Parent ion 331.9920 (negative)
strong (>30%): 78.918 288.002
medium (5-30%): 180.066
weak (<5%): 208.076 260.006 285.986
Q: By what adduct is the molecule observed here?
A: [M-H]-
Q: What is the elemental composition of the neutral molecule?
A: C15H12BrNO3
Q: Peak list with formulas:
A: 288.002 C14H11BrNO-, 180.066 C9H10NO3-, 78.918 Br-
Q: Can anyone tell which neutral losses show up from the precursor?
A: CO2 (carbon dioxide) to 288.002
Q: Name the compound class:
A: Benzophenones
Q: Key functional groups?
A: carboxylic acid, ketone, aniline nitrogen, benzene ring, aryl bromide
Q: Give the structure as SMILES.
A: Nc1c(CC(=O)O)cccc1C(=O)c1ccc(Br)cc1
Q: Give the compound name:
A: Bromfenac
Q: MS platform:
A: Orbitrap ID-X
Q: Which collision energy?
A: stepped or merged NCE 15/20/60
